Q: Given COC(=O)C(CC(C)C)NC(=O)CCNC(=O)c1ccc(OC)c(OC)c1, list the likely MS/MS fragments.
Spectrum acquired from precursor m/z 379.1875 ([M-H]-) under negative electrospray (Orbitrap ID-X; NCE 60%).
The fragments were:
Large [30-100%]: 41.9979 [CNO-] | Medium [5-30%]: 110.0967 [C7H12N-],123.0443 [C7H7O2-],154.0860 [C8H12NO2-],166.0859 [C9H12NO2-],244.1201,259.1434 [C15H19N2O2-] | Small [0-5%]: 81.0214 [C4H3NO-],108.0211,135.0916 [C8H11N2-],138.0916 [C8H12NO-],180.0656 [C9H10NO3-]
